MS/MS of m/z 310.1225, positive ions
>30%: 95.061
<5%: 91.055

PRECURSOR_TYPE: [M+H]+. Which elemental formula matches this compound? C14H19N3O3S. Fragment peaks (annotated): 95.061 C5H7N2+. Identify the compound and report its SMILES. COc1ccc(S(=O)(=O)N(C)Cc2nccn2C)cc1C. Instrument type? Bruker timsTOF Pro 2. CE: 40 eV. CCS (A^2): 173.4.
